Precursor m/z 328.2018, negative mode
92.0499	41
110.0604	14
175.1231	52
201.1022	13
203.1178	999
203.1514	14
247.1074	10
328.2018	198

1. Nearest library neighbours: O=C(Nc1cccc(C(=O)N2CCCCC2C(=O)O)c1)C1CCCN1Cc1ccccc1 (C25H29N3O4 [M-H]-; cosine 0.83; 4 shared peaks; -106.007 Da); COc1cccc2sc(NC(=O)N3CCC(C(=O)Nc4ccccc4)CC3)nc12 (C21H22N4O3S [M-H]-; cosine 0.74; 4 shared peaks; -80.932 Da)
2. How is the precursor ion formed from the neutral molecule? [M-H]-
3. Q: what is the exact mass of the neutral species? 329.2103
4. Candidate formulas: C14H27F4N3O (+0.2 ppm), C19H27N3O2 (-3.8 ppm), C10H29FN7O2P (-4.1 ppm), C11H28FN5O5 (+4.9 ppm); 11 CHNOPSFCl formulas within 5 ppm
5. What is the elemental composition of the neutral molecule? C19H27N3O2
6. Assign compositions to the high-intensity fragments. 203.1178 C12H15N2O-; 175.1231 C11H15N2-; 92.0499 C6H6N-
7. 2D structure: O=C(Nc1cccc(C(=O)N2CCCCC2)c1)NC1CCCCC1
8. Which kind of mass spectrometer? Orbitrap ID-X
9. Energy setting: NCE 20/30/60 merged
